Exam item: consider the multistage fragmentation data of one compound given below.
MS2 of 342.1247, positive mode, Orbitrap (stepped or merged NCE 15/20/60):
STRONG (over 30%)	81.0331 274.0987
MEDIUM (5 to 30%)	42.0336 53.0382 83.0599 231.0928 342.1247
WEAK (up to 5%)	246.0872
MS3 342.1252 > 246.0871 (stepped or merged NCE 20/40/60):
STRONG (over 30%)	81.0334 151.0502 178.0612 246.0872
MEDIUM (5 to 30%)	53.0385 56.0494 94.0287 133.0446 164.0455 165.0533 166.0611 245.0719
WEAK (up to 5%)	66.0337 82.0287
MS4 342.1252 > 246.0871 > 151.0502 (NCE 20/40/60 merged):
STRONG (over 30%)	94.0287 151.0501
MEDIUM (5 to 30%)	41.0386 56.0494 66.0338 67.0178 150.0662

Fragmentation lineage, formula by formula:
C18H17FN3O3+ -(C6H5F)-> C12H12N3O3+ -(C5H5NO)-> C7H7N2O2+
{"adduct": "[M+H]+", "formula": "C18H16FN3O3", "smiles": "CN1C(=O)NC(c2ccc(F)cc2)C2=C1CN(Cc1ccco1)C2=O"}
